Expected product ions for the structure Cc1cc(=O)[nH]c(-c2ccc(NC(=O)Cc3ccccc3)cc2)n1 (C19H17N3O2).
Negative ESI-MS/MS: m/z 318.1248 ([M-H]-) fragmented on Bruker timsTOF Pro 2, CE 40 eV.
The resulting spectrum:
117.0459 (71), 172.0648 (23, C10H8N2O-), 199.0752 (999), 226.0626 (764, C12H8N3O2-), 318.1246 (130, C19H16N3O2-)
